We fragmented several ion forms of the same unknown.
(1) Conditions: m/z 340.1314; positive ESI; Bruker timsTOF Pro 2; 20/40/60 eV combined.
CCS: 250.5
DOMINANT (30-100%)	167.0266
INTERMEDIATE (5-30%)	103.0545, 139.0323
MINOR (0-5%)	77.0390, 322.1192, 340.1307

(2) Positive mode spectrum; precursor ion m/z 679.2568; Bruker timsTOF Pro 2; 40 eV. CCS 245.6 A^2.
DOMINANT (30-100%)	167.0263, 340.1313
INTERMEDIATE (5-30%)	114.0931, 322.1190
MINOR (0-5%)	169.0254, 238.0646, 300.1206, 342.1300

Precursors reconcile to 339.1241 from 340.1314 as [M+H]+; 339.1248 from 679.2568 as [2M+H]+.
1. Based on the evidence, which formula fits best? C17H22ClNO4
2. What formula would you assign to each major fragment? from the [2M+H]+ precursor, 340.1313 C17H23ClNO4+; 322.1190 C17H21ClNO3+; 167.0263 C9H8ClO+; 114.0931 C6H12NO+
3. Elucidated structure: Cc1cc(Cl)c(C(=O)N(CCC(=O)O)C2CCOCC2)cc1C
4. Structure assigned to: 3-[1-(2-chloro-4,5-dimethylphenyl)-N-(oxan-4-yl)formamido]propanoic acid
